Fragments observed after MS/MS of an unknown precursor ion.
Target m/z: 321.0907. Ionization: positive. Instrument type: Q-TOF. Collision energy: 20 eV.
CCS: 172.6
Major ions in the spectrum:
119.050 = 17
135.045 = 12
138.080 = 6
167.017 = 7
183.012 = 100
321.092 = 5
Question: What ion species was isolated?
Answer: [M+H]+
Question: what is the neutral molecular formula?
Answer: C15H16N2O4S
Question: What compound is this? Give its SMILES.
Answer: Cc1noc(C2CC2)c1NS(=O)(=O)c1ccc2c(c1)CCO2
